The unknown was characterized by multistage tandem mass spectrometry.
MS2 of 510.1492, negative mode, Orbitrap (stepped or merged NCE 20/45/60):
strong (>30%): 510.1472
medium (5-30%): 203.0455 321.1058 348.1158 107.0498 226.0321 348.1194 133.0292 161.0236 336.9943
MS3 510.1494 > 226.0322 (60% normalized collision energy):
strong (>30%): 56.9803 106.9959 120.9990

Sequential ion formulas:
C29H24N3O4S- -(C16H16N2O3)-> C13H8NOS-
Q: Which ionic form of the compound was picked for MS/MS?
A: [M-H]-
Q: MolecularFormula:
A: C29H25N3O4S
Q: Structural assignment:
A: Cc1ccccc1C(=O)N1CCc2cc(-c3nc(NC(=O)Cc4ccc5c(c4)OCO5)sc3C)ccc21
